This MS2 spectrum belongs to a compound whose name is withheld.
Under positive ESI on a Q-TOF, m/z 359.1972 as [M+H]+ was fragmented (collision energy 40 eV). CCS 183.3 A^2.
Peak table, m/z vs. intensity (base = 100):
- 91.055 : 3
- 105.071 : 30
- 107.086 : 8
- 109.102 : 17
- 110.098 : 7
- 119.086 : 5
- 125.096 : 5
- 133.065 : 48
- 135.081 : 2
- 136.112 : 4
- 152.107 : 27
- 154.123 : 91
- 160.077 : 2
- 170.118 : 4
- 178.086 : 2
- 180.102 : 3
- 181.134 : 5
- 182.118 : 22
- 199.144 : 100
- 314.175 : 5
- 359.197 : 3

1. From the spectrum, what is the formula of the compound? C20H26N2O4
2. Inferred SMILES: NC(=O)C1CCC(C2CCN(C(=O)Cc3ccc4c(c3)COC4)CC2)O1
